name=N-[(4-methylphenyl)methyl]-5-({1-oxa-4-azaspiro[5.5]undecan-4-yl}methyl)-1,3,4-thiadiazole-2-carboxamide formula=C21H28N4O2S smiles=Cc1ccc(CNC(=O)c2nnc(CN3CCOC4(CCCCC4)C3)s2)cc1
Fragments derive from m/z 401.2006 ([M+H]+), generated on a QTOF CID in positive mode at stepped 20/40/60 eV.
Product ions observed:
86.0606	2
95.0860	7
168.1394	100
401.2007	19
CCS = 211.0
